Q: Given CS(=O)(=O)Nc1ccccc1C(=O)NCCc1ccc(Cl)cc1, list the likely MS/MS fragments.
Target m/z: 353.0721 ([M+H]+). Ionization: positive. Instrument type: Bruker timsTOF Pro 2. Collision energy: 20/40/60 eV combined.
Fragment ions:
77.0396 4 C6H5+
92.0265 15
103.0550 12 C8H7+
104.0507 16 C7H6N+
105.0578 14 C7H7N+
119.0373 51
120.0446 23 C7H6NO+
132.0450 7 C8H6NO+
133.0525 5
134.0604 11 C8H8NO+
136.0638 13 C7H8N2O+
139.0314 38 C8H8Cl+
156.0580 33 C8H11ClN+
198.0225 100 C8H8NO3S+
274.0872 6
353.0730 8 C16H18ClN2O3S+
